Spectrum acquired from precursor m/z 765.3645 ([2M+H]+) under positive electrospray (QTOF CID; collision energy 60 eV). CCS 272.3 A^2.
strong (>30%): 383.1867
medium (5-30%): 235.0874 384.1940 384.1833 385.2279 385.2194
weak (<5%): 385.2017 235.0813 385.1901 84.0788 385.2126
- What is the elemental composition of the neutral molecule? C24H22N4O
- SMILES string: Cc1nc2cc(C(=O)N3CCCC3c3ccncc3)ccc2n1-c1ccccc1
